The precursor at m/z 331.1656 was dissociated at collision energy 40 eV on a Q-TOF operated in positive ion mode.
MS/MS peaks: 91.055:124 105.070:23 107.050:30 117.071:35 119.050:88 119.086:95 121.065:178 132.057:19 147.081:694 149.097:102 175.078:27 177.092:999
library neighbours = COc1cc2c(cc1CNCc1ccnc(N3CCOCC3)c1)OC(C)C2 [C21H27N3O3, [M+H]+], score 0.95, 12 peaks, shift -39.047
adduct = [M+H]+
candidate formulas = C18H22N2O4 (+1.1 ppm), C19H18N6 (-2.9 ppm), C10H26N4O6S (+3.1 ppm), C9H21F3N8S (+6.4 ppm), C14H28ClFO5 (-7.9 ppm); 49 CHNOPSFCl formulas within 10 ppm
formula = C18H22N2O4
precursor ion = C18H23N2O4+
fragments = 177.092 C11H13O2+, 147.081 C10H11O+, 121.065 C8H9O+
diagnostic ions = 91.055 = benzyl/tropylium
smiles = COc1cc2c(cc1CN(CC(N)=O)Cc1ccco1)OC(C)C2
name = 2-{[(furan-2-yl)methyl][(5-methoxy-2-methyl-2,3-dihydro-1-benzofuran-6-yl)methyl]amino}acetamide
